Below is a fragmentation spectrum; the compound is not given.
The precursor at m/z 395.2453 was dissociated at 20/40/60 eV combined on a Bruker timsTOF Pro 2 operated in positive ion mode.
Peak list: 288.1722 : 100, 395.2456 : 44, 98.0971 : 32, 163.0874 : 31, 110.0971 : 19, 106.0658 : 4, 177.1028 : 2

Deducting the [M+H]+ adduct from the precursor gives 395.2453 - 1.0073 = 394.2380 Da.
46 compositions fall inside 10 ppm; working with C23H30N4O2 (+2.9 ppm; RDBE 11).
Breaking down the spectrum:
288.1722 C16H22N3O2+, loss of C7H9N
163.0874 C9H11N2O+, loss of C14H20N2O
110.0971 C7H12N+, loss of C16H19N3O2
106.0658 C7H8N+, loss of C16H23N3O2
98.0971 C6H12N+, loss of C17H19N3O2
Possible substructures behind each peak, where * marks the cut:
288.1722 *C1CCN(C(C)C(=O)Nc2cccc(C(=O)NC)c2)CC1
110.0971 *C1CCN(C(*)C)CC1
106.0658 *N(C)c1ccccc1
Identity: N-methyl-3-(2-{4-[methyl(phenyl)amino]piperidin-1-yl}propanamido)benzamide, C23H30N4O2, structure CNC(=O)c1cccc(NC(=O)C(C)N2CCC(N(C)c3ccccc3)CC2)c1.
